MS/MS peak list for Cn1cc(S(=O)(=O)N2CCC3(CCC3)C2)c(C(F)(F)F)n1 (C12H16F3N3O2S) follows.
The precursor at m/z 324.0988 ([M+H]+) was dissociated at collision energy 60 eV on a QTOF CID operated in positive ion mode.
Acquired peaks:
peaks <- data.frame(mz = c(212.9949, 149.0326, 146.0294, 110.0968, 106.0031, 101.0200, 95.0859, 75.0043),
  intensity = c(75.1, 100.0, 91.4, 23.0, 24.6, 16.3, 15.5, 17.2),
  ann = c("C5H4F3N2O2S+", "C5H4F3N2+", NA, "C7H12N+", NA, NA, "C7H11+", NA))
